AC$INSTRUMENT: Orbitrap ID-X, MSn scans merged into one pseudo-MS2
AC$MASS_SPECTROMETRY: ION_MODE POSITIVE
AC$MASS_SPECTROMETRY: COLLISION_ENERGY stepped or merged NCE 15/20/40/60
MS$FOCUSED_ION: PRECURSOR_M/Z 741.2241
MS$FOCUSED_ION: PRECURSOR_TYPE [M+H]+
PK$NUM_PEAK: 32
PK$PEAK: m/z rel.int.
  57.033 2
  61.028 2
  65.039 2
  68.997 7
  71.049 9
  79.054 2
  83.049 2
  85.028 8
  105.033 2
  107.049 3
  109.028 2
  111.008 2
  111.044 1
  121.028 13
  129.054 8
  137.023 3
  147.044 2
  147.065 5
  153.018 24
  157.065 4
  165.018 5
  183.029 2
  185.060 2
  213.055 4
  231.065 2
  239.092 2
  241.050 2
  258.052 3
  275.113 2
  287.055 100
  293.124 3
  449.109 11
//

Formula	C33H40O19
Smiles	CC1OC(OCC2OC(Oc3c(-c4ccc(O)cc4)oc4cc(O)cc(O)c4c3=O)C(OC3OC(C)C(O)C(O)C3O)C(O)C2O)C(O)C(O)C1O
Name	Clitorin
